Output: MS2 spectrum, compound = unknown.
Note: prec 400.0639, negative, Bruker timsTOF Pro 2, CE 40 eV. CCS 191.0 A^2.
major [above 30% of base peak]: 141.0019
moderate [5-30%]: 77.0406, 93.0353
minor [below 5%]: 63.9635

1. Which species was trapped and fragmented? [M-H]-
2. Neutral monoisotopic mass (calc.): 401.0709
3. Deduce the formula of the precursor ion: C18H14F4NO3S-
4. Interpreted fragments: 141.0019 C6H5O2S-, 63.9635 O2S-
5. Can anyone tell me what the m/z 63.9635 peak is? O2S-
6. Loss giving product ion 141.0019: C12H9F4NO
7. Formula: C18H15F4NO3S
8. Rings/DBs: 10
9. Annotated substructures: amide, benzene ring, trifluoromethyl, aryl fluoride
10. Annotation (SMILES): O=C(NC1CC(S(=O)(=O)c2ccccc2)C1)c1ccc(F)c(C(F)(F)F)c1
